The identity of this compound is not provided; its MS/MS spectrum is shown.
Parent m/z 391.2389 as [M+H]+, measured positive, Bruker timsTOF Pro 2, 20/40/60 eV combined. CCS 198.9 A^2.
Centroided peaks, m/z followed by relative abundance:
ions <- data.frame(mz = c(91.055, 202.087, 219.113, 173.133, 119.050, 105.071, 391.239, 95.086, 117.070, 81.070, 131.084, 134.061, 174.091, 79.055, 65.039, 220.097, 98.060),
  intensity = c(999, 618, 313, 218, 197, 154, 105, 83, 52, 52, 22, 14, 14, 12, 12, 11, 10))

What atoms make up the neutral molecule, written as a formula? C25H30N2O2
Annotated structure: C1CCCCC1C(NC(=O)c1cccc(CN2CCCC2=O)c1)c1ccccc1
